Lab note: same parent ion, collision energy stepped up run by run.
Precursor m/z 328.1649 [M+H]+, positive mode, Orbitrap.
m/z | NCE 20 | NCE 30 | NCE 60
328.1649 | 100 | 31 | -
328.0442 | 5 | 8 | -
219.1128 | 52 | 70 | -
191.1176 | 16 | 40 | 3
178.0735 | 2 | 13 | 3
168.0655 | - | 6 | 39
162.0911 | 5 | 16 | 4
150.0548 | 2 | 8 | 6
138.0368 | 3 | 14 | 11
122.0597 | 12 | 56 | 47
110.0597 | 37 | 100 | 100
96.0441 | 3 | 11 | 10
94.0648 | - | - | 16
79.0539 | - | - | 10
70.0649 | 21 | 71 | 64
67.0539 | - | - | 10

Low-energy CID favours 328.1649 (C18H22N3O3+), whereas high-energy CID favours 110.0597 (C6H8NO+).
Q: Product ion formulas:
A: 219.1128 C12H15N2O2+; 191.1176 C11H15N2O+; 178.0735 C9H10N2O2+; 162.0911 C10H12NO+; 122.0597 C7H8NO+; 110.0597 C6H8NO+; 96.0441 C5H6NO+; 94.0648 C6H8N+
Q: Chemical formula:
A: C18H21N3O3
Q: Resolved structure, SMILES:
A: Cc1ccc(OC2CCN(C(=O)c3noc4c3CCCC4)C2)nc1
